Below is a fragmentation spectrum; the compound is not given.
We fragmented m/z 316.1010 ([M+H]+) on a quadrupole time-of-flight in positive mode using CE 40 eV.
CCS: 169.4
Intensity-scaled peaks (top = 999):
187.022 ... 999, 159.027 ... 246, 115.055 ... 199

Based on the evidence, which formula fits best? C17H17NO3S. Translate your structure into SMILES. CC1(C(=O)O)CCN(C(=O)c2sccc2-c2ccccc2)C1. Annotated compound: 3-methyl-1-(3-phenylthiophene-2-carbonyl)pyrrolidine-3-carboxylic acid.
